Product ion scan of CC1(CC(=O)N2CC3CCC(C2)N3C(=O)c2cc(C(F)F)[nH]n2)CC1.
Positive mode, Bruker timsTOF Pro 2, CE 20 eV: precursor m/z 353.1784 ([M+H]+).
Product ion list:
97.0653|15 C6H9O+;139.0872|33;145.0214|9 C5H3F2N2O+;240.0934|2;255.1056|6 C11H13F2N4O+;257.1215|48 C11H15F2N4O+;283.1008|60 C12H13F2N4O2+;353.1792|100 C17H23F2N4O2+
Collision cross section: 186.3
